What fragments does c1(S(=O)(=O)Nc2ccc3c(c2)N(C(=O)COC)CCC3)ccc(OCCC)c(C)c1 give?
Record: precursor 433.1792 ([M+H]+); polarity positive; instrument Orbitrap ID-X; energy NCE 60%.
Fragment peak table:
132.081 | 386
159.091 | 473
160.099 | 999
161.107 | 857
162.115 | 340
177.102 | 380
187.086 | 829
188.094 | 201
192.125 | 342
239.118 | 286
249.138 | 277
267.149 | 367
